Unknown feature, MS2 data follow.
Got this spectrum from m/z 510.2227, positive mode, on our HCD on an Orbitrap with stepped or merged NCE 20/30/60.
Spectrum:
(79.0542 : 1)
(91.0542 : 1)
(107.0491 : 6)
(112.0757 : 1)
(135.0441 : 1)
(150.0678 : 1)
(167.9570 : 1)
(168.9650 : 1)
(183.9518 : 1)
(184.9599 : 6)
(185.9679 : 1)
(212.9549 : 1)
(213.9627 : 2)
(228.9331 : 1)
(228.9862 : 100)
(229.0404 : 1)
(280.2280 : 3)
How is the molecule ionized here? [M]+. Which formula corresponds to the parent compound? C26H41BrNO4+. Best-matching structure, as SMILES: COc1cc(Br)c(C[N+]2(CCOCCC3CCC4CC3C4(C)C)CCOCC2)cc1OC. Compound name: Pinaverium.
